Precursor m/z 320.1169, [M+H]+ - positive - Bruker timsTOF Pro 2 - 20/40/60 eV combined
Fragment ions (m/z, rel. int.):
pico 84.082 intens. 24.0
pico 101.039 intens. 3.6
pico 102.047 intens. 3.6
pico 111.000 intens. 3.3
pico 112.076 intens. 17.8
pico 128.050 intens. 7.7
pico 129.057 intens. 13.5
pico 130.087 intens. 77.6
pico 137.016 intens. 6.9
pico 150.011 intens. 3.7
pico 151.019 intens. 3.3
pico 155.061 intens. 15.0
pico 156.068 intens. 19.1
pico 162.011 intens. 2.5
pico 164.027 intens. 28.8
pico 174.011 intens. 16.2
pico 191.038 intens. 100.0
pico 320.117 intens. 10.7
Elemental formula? C16H18ClN3O2
Q: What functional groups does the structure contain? carboxylic acid; tertiary amine; benzene ring; pyrrolidine; pyrazole; aryl chloride
Canonical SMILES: CC1(C(=O)O)CCN(Cc2c[nH]nc2-c2cccc(Cl)c2)C1
